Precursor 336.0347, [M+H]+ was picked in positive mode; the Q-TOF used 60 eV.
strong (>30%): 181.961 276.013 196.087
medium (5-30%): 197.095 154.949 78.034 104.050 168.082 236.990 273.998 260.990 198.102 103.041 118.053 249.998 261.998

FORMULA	C14H14BrN3O2
NAME	methyl 3-(3-bromophenyl)-5H,6H,7H,8H-[1,2,4]triazolo[4,3-a]pyridine-6-carboxylate
SMILES	COC(=O)C1CCc2nnc(-c3cccc(Br)c3)n2C1
